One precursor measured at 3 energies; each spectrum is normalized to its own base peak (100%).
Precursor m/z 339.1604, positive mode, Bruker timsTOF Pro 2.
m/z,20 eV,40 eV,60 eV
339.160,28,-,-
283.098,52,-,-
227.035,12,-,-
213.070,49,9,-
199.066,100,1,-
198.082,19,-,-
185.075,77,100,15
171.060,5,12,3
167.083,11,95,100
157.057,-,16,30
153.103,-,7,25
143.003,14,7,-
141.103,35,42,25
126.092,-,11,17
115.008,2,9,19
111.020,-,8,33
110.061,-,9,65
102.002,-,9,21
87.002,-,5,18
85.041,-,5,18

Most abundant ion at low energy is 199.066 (C7H11N4OS+); at high energy it is 167.083 (C8H11N2O2+).
Q: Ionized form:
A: [M+H]+
Q: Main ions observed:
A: 283.098 C10H15N6O2S+; 213.070 C9H13N2O2S+; 199.066 C7H11N4OS+; 198.082 C7H12N5S+; 185.075 C8H13N2OS+; 171.060 C7H11N2OS+; 167.083 C8H11N2O2+; 153.103 C8H13N2O+
Q: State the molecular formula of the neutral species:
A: C14H22N6O2S
Q: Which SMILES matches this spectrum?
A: CC(C)Cn1nnnc1SCC(=O)Nc1cc(C(C)(C)C)no1
